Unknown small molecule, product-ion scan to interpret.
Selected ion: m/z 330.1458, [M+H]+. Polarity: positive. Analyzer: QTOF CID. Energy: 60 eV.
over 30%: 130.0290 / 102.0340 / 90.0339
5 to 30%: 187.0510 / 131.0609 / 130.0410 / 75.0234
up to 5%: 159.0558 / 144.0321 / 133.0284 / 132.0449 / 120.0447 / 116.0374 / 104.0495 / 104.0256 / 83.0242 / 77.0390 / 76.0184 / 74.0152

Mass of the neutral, [M+H]+ basis: 330.1458 - 1.0073 = 329.1385 Da
Mass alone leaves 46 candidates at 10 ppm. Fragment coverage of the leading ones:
C10H19N9O2S +0.9 ppm, 100%
C18H15N7 -1.1 ppm, 96%
C17H19N3O4 +2.9 ppm, 100%
C15H16FN7O -4.6 ppm, 100%
C10H16FN9O3 +7.6 ppm, 100%
Fragment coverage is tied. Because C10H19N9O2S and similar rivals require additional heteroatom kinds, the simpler C17H19N3O4 is chosen (+2.9 ppm; RDBE 10).
Fragments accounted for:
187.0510 C10H7N2O2+, loss of C7H13NO2
131.0609 C8H7N2+, loss of C9H13NO4
130.0290 C8H4NO+, loss of C9H16N2O3
102.0340 C7H4N+, loss of C10H16N2O4
90.0339 C6H4N+, loss of C11H16N2O4
Portions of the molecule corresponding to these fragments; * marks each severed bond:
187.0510 *C(=O)c1ccccc1-c1nc(C)no1
130.0290 *CNC(=O)c1ccccc1*
The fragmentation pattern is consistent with Cc1noc(-c2ccccc2C(=O)NCC2OC(=O)CC2(C)C)n1, formula C17H19N3O4.
The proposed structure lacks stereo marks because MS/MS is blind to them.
